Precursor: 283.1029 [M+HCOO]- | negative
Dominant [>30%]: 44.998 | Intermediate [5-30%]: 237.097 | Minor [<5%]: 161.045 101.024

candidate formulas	C10H17ClF2N2 (-0.6 ppm), C8H13F3N4O (+2.3 ppm), C9H18O7 (-2.3 ppm), C10H19FO3S (+3.4 ppm)
formula	C9H18O7
fragments	237.097 C9H17O7-, 161.045 C6H9O5-, 44.998 CHO2-
class	Organooxygen compounds
groups	alcohol, glycoside
smiles	CC(O)COC1OC(CO)C(O)C(O)C1O
instrument	Orbitrap ID-X
collision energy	NCE 20
